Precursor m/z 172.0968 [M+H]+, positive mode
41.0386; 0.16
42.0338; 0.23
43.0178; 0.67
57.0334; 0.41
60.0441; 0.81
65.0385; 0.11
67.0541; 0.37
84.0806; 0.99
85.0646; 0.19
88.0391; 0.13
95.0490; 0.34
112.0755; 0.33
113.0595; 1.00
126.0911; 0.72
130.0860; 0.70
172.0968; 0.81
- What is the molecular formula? C8H13NO3
- For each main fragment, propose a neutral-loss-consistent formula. 130.0860 C6H12NO2+, 126.0911 C7H12NO+, 113.0595 C6H9O2+, 84.0806 C5H10N+, 60.0441 C2H6NO+
- What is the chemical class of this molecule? Organic acids and derivatives > Carboxylic acids and derivatives
- Output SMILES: CC(=O)NC(C)(C(=O)O)C1CC1
- Instrument: Orbitrap ID-X, MSn scans merged into one pseudo-MS2
- Collision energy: merged NCE 15/20/40/60
